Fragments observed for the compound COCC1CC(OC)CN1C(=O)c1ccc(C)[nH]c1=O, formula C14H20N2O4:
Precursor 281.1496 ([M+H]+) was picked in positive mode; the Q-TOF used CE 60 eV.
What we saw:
strong [over 30%] at m/z 80.051 108.045 136.040.
medium [5 to 30%] at m/z 82.066.
weak [up to 5%] at m/z 81.035 114.092 126.056.
CCS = 162.1
